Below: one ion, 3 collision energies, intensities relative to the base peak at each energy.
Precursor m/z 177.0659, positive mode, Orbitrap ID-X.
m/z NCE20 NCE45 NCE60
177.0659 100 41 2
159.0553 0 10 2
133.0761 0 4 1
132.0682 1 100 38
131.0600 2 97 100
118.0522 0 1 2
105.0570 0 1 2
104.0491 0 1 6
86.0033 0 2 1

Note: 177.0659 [C9H9N2O2+] is the top peak at low CE, replaced by 131.0600 [C8H7N2+] once the energy is high.
Adduct	[M+H]+
Fragments	132.0682 C8H8N2+; 131.0600 C8H7N2+
Formula	C9H8N2O2
Smiles	C(C(=O)O)c1c[nH]c2cnccc12
